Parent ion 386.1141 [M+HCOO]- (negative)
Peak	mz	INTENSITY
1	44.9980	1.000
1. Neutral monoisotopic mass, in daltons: 341.1156
2. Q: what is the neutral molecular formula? C16H16ClN7
3. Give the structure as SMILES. c1c(Cl)ccc2nc(Cn3cc(Cn4ccnc4CC)nn3)cn12
4. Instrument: Orbitrap ID-X
5. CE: NCE 15%
